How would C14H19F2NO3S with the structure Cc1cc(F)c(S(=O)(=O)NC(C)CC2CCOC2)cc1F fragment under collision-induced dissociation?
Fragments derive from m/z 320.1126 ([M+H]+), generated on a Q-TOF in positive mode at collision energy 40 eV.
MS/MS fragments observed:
{"peaks": [[67.055, 14], [71.049, 6], [83.086, 7], [93.071, 6], [95.086, 28], [114.092, 19], [115.036, 5], [127.036, 68], [143.031, 48], [155.042, 17], [190.998, 100], [192.993, 7]]}
